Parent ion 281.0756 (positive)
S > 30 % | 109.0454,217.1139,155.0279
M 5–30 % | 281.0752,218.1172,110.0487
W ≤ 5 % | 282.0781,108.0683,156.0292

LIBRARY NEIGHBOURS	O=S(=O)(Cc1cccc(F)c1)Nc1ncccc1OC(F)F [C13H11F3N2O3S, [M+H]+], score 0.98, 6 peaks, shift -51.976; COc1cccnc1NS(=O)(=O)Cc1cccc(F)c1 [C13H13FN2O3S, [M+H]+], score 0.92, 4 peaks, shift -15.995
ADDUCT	[M+H]+
NEUTRAL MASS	280.0682
FORMULA	C13H13FN2O2S
SMILES	Cc1cccc(NS(=O)(=O)Cc2cccc(F)c2)n1
INSTRUMENT	Bruker timsTOF Pro 2
COLLISION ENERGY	20 eV
CCS	152.3
